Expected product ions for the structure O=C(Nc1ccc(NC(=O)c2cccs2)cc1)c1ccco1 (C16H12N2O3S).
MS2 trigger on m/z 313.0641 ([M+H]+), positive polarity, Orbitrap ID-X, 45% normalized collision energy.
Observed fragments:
+, 0-5%: m/z 85.0102,295.0542
++, 5-30%: m/z 201.0657
+++, 30-100%: m/z 95.0123,110.9894
